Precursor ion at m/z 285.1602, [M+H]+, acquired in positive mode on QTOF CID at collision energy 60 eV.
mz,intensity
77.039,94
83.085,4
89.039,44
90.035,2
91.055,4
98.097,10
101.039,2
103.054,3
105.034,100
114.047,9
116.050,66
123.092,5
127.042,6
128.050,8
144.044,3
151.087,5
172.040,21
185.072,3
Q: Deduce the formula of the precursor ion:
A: C17H21N2O2+
Q: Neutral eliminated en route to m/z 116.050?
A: C9H15NO2
Q: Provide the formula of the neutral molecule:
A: C17H20N2O2
Q: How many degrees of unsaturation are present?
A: 9
Q: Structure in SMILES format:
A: CC(N(C)C(=O)c1cc(-c2ccccc2)on1)C1(C)CC1
